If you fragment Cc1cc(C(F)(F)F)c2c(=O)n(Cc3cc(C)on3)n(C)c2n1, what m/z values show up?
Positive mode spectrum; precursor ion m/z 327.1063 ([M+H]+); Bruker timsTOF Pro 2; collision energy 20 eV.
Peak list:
M/Z, Abund, Ion
96.045, 5, C5H6NO+
97.052, 5, 
216.075, 3, C9H9F3N3+
217.060, 8, 
230.055, 2, C9H7F3N3O+
231.061, 3, 
244.070, 100, C10H9F3N3O+
255.085, 4, C11H10F3N4+
265.093, 7, 
297.096, 6, C13H12F3N4O+
307.100, 7, C14H13F2N4O2+
327.107, 65, C14H14F3N4O2+
Collision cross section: 166.7
